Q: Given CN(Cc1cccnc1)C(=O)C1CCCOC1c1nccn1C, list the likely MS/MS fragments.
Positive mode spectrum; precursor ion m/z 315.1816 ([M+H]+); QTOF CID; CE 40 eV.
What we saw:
Major (over 30%): 92.0497 [C6H6N+], 193.0980 [C10H13N2O2+]
Moderate (5 to 30%): 109.0400 [C5H5N2O+], 111.0445 [C6H7O2+], 121.0762 [C7H9N2+], 137.0713 [C7H9N2O+], 147.0923 [C9H11N2+], 149.0721 [C8H9N2O+], 149.1079 [C9H13N2+], 165.0663 [C8H9N2O2+], 165.1030 [C9H13N2O+], 175.0872 [C10H11N2O+]
Minor (up to 5%): 95.0605 [C5H7N2+], 96.0673 [C5H8N2+], 120.0680 [C7H8N2+], 133.0759 [C8H9N2+], 135.0921 [C8H11N2+], 163.0869 [C9H11N2O+], 215.1317 [C12H15N4+], 258.1611
CCS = 167.0
